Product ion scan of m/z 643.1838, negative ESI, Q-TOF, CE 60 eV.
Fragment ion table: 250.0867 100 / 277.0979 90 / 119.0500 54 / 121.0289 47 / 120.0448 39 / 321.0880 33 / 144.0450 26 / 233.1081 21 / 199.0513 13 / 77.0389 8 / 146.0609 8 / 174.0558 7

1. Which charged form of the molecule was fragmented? [2M-H]-
2. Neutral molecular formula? C18H14N2O4
3. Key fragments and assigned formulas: 321.0880 C18H13N2O4-; 277.0979 C17H13N2O2-; 121.0289 C7H5O2-; 120.0448 C7H6NO-; 119.0500 C8H7O-
4. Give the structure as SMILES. O=C(O)c1cccc(C(=O)NCc2coc(-c3ccccc3)n2)c1
